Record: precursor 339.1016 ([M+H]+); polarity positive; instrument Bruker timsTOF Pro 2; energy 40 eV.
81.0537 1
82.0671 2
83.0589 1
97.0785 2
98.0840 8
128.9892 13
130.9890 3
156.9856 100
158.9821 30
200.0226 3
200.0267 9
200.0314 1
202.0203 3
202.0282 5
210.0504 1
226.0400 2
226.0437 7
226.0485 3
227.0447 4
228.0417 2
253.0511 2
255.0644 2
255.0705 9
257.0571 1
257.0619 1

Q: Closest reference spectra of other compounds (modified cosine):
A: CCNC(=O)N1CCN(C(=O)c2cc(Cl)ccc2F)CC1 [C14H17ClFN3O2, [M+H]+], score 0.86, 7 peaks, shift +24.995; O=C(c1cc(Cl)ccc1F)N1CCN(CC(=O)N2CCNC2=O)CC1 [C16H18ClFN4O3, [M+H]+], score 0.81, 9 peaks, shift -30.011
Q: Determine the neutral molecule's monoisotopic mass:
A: 338.0946
Q: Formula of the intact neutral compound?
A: C15H16ClFN4O2
Q: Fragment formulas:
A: 255.0705 C12H13ClFN2O+, 226.0437 C11H10ClFNO+, 156.9856 C7H3ClFO+, 128.9892 C6H3ClF+, 98.0840 C5H10N2+
Q: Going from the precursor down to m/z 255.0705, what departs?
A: C3H4N2O
Q: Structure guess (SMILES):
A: Fc1cc(C(=O)N2CCN(Cc3noc(C)n3)CC2)ccc1Cl
